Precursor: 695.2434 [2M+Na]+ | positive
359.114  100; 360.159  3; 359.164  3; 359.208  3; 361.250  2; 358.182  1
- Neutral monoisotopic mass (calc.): 336.1256
- Formula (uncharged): C15H20N4O3S
- Instrument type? Bruker timsTOF Pro 2
- Which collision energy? 20 eV
- Collision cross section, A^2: 255.3
